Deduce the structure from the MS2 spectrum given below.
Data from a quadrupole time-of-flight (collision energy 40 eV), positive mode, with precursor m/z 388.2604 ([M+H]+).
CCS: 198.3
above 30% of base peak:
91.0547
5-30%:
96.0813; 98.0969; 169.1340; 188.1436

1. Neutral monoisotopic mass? 387.2522
2. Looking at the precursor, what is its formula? C22H34N3O3+
3. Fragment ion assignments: 188.1436 C13H18N+, 169.1340 C9H17N2O+, 98.0969 C6H12N+, 96.0813 C6H10N+, 91.0547 C7H7+
4. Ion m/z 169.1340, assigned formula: C9H17N2O+
5. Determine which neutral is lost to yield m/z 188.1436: C9H16N2O3
6. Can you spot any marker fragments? 91.0547 = benzyl/tropylium
7. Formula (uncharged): C22H33N3O3
8. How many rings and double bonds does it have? 8
9. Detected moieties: amide; tertiary amine; carbamate; benzene ring; piperidine
10. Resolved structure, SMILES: CC(=O)NCC1CCN(CC2CCN(C(=O)OCc3ccccc3)CC2)CC1
11. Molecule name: benzyl 4-{[4-(acetamidomethyl)piperidin-1-yl]methyl}piperidine-1-carboxylate
